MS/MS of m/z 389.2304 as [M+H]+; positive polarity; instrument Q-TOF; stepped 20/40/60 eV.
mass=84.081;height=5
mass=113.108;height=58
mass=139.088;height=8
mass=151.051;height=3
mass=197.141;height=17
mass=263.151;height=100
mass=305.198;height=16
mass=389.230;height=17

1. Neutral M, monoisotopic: 388.2223
2. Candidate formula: C19H28N6O3
3. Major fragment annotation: 263.151 C13H19N4O2+, 197.141 C9H17N4O+, 113.108 C6H13N2+
4. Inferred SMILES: c1c(CNC(=O)N2CCN(C(C)c3nc(C)no3)CC2)ccnc1OC(C)C
